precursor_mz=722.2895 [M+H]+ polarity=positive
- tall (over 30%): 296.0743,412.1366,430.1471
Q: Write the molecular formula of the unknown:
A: C41H43N3O7S
Q: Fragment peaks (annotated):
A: 430.1471 C26H24NO3S+; 412.1366 C26H22NO2S+; 296.0743 C17H14NO2S+
Q: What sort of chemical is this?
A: Oxazoles
Q: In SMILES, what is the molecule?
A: C(=O)(CCCCCCC(=O)NO)Nc1ccc(C2OC(CSc3nc(-c4ccccc4)c(-c4ccccc4)o3)CC(c3ccc(CO)cc3)O2)cc1
Q: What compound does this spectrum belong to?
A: Tubacin
Q: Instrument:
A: Orbitrap ID-X
Q: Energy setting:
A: NCE 15
